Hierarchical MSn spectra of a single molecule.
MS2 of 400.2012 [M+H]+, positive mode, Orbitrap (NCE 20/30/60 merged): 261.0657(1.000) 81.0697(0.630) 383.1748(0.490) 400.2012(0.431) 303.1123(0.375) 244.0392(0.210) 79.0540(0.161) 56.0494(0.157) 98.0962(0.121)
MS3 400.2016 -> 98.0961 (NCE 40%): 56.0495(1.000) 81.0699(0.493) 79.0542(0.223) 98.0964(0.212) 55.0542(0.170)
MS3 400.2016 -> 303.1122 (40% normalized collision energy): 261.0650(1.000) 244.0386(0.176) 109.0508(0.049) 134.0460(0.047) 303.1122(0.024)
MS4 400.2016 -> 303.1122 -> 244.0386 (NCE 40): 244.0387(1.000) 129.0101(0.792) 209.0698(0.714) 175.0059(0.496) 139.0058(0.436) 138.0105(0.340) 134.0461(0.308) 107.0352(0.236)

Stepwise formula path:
C20H27ClN7+ -(C14H15ClN6)-> C6H12N+
C20H27ClN7+ -(C6H11N)-> C14H16ClN6+ -(C3H9N)-> C11H7ClN5+
Formula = C20H26ClN7
Smiles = CC(C)n1cnc2c(Nc3cccc(Cl)c3)nc(NC3CCCCC3N)nc21
